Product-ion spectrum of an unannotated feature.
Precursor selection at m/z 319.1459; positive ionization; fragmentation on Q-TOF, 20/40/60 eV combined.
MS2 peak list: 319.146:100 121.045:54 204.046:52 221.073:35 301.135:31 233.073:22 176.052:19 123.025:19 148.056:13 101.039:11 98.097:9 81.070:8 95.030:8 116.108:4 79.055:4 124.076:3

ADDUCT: [M+H]+
FORMULA: C17H19FN2O3
NAME: 2-[2-(4-fluorophenyl)-1,3-oxazol-4-yl]-1-(3-hydroxy-2,2-dimethylpyrrolidin-1-yl)ethan-1-one
SMILES: CC1(C)C(O)CCN1C(=O)Cc1coc(-c2ccc(F)cc2)n1
